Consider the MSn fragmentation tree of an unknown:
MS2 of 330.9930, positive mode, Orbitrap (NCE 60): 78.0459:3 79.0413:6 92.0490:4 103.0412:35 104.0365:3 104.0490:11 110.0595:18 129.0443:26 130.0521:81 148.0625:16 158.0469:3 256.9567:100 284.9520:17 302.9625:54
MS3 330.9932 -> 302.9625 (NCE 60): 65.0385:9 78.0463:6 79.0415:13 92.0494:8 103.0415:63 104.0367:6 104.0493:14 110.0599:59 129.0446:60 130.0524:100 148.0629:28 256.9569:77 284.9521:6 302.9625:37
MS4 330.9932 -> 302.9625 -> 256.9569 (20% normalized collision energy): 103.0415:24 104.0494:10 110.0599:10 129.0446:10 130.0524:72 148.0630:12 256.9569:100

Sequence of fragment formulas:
C11H12IN2O2+ -(C2H4)-> C9H8IN2O2+ -(CH2O2)-> C8H6IN2+
ADDUCT	[M+H]+
FORMULA	C11H11IN2O2
SMILES	CCOC(=O)c1nc2ccc(C)cn2c1I
